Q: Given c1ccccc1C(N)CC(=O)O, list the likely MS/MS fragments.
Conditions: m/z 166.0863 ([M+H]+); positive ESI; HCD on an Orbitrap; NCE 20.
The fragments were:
mz=79.0539 int=0.04 C6H7+ | mz=107.0487 int=1.00 | mz=131.0488 int=0.08 C9H7O+ | mz=149.0593 int=0.08 C9H9O2+
